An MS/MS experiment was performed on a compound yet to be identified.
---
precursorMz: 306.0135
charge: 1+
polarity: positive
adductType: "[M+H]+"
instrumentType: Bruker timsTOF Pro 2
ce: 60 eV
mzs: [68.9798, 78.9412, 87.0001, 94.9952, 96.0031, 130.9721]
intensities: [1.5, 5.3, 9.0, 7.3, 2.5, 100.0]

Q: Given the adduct [M+H]+, what is the neutral mass? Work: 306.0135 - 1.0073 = 305.0062 Da.
Mass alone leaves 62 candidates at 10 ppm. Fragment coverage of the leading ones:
C8H6ClF2N7S +0.1 ppm, 100%
C10H9ClF5NS -0.7 ppm, 100%
C10H12ClN3O2S2 +0.9 ppm, 100%
C18H8ClNS -1.2 ppm, 100%
C9H12N3O3PS2 +1.5 ppm, 100%
Coverage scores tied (C10H12ClN3O2S2, C18H8ClNS); formula set to C10H12ClN3O2S2 (+0.9 ppm, RDBE 6).
Fragment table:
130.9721 C5H4ClS+, loss of C5H9N3O2S
94.9952 C5H3S+, loss of C5H10ClN3O2S
Match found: C10H12ClN3O2S2 / CN(C)S(=O)(=O)c1cnn(Cc2ccc(Cl)s2)c1
